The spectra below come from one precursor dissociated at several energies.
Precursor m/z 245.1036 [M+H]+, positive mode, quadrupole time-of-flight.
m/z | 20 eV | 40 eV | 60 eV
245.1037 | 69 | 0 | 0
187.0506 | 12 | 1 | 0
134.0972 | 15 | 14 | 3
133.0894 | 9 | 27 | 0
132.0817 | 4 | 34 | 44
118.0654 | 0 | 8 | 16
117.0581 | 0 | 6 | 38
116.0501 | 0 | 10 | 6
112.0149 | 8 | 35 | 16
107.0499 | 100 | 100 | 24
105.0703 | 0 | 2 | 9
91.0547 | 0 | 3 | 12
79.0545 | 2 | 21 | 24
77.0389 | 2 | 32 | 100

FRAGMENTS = 134.0972 C9H12N+; 133.0894 C9H11N+; 132.0817 C9H10N+; 118.0654 C8H8N+; 117.0581 C8H7N+; 112.0149 C3H2N3O2+; 91.0547 C7H7+; 77.0389 C6H5+
FORMULA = C12H12N4O2
SMILES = Cc1cccc2c1CCN2C(=O)c1nc(=O)[nH][nH]1
